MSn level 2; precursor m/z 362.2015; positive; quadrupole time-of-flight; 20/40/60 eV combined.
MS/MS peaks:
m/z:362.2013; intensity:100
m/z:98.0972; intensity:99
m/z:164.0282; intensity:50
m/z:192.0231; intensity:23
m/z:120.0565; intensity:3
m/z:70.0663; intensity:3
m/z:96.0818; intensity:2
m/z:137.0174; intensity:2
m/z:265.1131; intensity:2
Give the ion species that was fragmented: [M+H]+
Which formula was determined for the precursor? C18H28N5OS+
What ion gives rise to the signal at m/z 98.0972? C6H12N+
Interpret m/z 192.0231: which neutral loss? C10H22N2
Candidate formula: C18H27N5OS
Compound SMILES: CC(C)CN(C(=O)c1cnc(-c2cnn(C)c2)s1)C1CCN(C)CC1
What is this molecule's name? 2-(1-methyl-1H-pyrazol-4-yl)-N-(1-methylpiperidin-4-yl)-N-(2-methylpropyl)-1,3-thiazole-5-carboxamide
